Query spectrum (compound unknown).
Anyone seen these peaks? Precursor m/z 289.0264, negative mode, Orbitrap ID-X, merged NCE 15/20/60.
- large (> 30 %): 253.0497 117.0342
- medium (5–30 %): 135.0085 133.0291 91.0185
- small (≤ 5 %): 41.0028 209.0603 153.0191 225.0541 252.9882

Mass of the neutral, [M+Cl]- basis: 289.0264 - 34.9694 = 254.0570 Da
At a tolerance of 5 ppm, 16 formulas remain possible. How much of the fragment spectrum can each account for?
C7H14N2O6S -1.0 ppm, 60%
C13H12F2OS -2.7 ppm, 94%
C15H10O4 -3.6 ppm, 99%
C6H12FN4O4P -4.0 ppm, 95%
C7H12ClFN4O3 -4.7 ppm, 88%
C15H10O4 accounts for the largest share of fragment intensity and is selected (-3.6 ppm, RDBE 11).
Reading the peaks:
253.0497 C15H9O4-, loss of hydrogen chloride (ClH)
133.0291 C8H5O2-, loss of C7H5ClO2
117.0342 C8H5O-, loss of C7H5ClO3
91.0185 C6H3O-, loss of C9H7ClO3
Q: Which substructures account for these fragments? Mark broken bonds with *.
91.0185 *c1ccc(O)cc1
Conclusion: 4',5-Dihydroxyflavone, C15H10O4, c1cc(O)ccc1-c1cc(=O)c2c(O)cccc2o1.
Compound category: Flavonoids / Flavones
